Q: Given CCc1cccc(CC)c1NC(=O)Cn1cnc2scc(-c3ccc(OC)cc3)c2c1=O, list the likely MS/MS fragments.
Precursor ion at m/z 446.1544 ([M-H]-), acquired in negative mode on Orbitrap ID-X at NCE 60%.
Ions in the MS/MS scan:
strong (>30%): 189.038 242.015 [C12H6N2O2S-] 256.031 [C13H8N2O2S-] 257.039 [C13H9N2O2S-]
medium (5-30%): 41.998 [CNO-] 111.002 174.014 200.017 201.025 227.028 [C12H7N2OS-] 228.036 [C12H8N2OS-] 271.055
